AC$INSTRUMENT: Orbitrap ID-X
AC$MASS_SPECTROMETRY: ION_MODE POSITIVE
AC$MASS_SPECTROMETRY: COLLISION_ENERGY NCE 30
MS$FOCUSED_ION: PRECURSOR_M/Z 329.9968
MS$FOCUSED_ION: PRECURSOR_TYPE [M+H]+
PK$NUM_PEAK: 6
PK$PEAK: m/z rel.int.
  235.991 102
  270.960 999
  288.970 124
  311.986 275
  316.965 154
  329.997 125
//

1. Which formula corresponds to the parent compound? C13H10Cl3N3O
2. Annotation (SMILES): CNC(=O)c1ccc(-c2cc(Cl)cc(Cl)c2Cl)c(N)n1
